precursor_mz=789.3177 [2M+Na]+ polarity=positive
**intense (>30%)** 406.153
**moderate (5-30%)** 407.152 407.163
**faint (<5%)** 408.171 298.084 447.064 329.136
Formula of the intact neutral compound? C24H21N3O2. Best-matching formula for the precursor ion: C48H42N6NaO4+. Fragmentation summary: 406.153 C24H21N3NaO2+. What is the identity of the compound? 3-(4,5-diphenyl-1,3-oxazol-2-yl)-N-(4-methylpyridin-2-yl)propanamide. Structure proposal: Cc1ccnc(NC(=O)CCc2nc(-c3ccccc3)c(-c3ccccc3)o2)c1. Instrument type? Bruker timsTOF Pro 2. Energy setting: stepped 20/40/60 eV.
